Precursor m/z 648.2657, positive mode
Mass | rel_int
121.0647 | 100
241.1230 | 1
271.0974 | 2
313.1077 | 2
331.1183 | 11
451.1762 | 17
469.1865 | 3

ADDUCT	[M+NH4]+
CANDIDATE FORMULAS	C32H38O13 (+1.0 ppm), C26H51Cl2F2O4PS2 (+1.1 ppm), C25H42Cl2F2N6O4S (-2.3 ppm), C29H41ClF6N2S2 (+2.4 ppm); 427 CHNOPSFCl formulas within 5 ppm
FORMULA	C32H38O13
FRAGMENTS	451.1762 C26H27O7+; 331.1183 C18H19O6+; 121.0647 C8H9O+
SMILES	CC=C1C(OC2OC(CO)C(O)C(O)C2O)OC=C(C(=O)OCCc2ccc(O)cc2)C1CC(=O)OCCc1ccc(O)cc1
INSTRUMENT	Orbitrap ID-X
COLLISION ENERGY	NCE 15%
